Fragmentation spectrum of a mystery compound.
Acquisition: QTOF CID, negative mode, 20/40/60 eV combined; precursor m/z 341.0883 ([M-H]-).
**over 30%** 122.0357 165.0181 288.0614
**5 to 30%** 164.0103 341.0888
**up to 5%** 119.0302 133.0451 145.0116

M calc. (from [M-H]-): 341.0883 + 1.0073 = 342.0956 Da
Formula: C17H15FN4OS, +1.5 ppm, RDBE 12 (one of 90 candidates at 10 ppm).
Proposed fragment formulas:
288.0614 C14H11FN3OS-, loss of C3H3N
165.0181 C9H6FS-, loss of C8H8N4O
164.0103 C9H5FS-, loss of C8H9N4O
122.0357 C5H4N3O-, loss of C12H10FNS
These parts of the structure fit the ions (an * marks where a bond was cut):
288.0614 *n1nc(C)cc1NC(=O)c1sc2ccc(F)cc2c1C
165.0181 *c1sc2ccc(F)cc2c1C
164.0103 *c1sc2ccc(F)cc2c1C
122.0357 *C(=O)Nc1cc(C)nn1*
Structure: Cc1cc(NC(=O)c2sc3ccc(F)cc3c2C)n(CCC#N)n1 (C17H15FN4OS).
Closely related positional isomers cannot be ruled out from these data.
